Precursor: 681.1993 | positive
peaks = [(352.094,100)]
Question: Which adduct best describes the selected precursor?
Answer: [2M+Na]+
Question: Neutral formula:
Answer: C13H19N3O5S
Question: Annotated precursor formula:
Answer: C26H38N6NaO10S2+
Question: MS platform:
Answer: Bruker timsTOF Pro 2
Question: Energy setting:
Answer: 40 eV
Question: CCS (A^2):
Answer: 249.3
